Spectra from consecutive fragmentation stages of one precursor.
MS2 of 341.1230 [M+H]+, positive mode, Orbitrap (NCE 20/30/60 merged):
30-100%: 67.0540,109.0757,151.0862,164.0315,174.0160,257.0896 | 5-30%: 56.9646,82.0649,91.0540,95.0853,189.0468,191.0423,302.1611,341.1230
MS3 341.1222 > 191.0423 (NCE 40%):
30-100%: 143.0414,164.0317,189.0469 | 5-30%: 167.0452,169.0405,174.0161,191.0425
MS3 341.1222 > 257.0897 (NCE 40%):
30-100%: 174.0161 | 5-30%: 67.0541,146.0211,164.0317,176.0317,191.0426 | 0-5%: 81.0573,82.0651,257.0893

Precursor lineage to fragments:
C15H16F3N4O2+ -(C8H10N2O)-> C7H6F3N2O+
C15H16F3N4O2+ -(C3H4N2O)-> C12H12F3N2O+
- Formula: C15H15F3N4O2
- What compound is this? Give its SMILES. Cc1nc(C2(NC(=O)c3ccc(C(F)(F)F)nc3)CCCC2)no1
